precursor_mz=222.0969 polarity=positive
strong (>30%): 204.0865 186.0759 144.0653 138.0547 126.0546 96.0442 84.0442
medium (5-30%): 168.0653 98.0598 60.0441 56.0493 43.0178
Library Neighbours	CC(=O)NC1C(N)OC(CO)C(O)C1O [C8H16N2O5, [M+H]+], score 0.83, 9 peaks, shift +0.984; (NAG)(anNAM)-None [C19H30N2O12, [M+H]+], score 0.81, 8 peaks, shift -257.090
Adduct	[M+H]+
Formula	C8H15NO6
Fragments	144.0653 C6H10NO3+, 126.0546 C6H8NO2+, 84.0442 C4H6NO+
Class	Organic oxygen compounds > Organooxygen compounds
Smiles	CC(=O)NC(C=O)C(O)C(O)C(O)CO
Reported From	Phaseolus vulgaris, Homo sapiens
Instrument	Orbitrap ID-X, MSn scans merged into one pseudo-MS2
Collision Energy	stepped or merged NCE 15/20/40/60
